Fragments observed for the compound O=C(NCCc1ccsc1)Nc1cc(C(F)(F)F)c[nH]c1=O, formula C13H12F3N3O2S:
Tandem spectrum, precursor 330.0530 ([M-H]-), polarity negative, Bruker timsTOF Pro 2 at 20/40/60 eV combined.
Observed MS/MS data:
**+++, > 30 %** 157.0219 [C6H3F2N2O-] 177.0280 [C6H4F3N2O-] 203.0072 [C7H2F3N2O2-]
**++, 5–30 %** 183.0012 [C7HF2N2O2-]
**+, ≤ 5 %** 107.0045 135.0000
Collision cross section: 191.8
